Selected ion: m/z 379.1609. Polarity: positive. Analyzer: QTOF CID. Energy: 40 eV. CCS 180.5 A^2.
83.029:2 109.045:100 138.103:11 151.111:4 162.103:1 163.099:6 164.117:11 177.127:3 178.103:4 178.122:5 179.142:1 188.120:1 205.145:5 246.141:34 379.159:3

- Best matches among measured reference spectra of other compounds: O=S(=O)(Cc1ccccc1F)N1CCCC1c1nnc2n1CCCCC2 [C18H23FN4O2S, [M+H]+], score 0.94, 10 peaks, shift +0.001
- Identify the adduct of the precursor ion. [M+H]+
- Possible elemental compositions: C19H27N2O2PS (+1.4 ppm), C18H23FN4O2S (+2.8 ppm), C16H25F2N2O4P (+4.3 ppm), C11H20F2N10OS (+6.9 ppm), C11H24F2N4O8 (-6.9 ppm); 108 CHNOPSFCl formulas within 10 ppm
- Chemical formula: C18H23FN4O2S
- Give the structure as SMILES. c1cc(CS(=O)(=O)N2CCCC2c2nnc3n2CCCCC3)ccc1F
